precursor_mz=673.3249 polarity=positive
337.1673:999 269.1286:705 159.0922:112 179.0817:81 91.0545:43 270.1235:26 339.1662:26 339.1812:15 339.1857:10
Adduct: [2M+H]+
Formula: C19H20N4O2
Diagnostic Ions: 91.0545 = benzyl/tropylium
Groups: amide, benzene ring, pyridine, imidazole
Smiles: O=C(NCCCn1ccnc1)c1ccc(OCc2ccccc2)nc1
Instrument: Bruker timsTOF Pro 2
Collision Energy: 40 eV
Ccs: 244.1
